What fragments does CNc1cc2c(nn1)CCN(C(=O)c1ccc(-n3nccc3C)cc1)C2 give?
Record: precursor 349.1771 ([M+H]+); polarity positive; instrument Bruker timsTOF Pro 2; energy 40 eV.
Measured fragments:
116.050:39 148.088:52 157.076:101 164.106:34 185.072:999 349.177:107
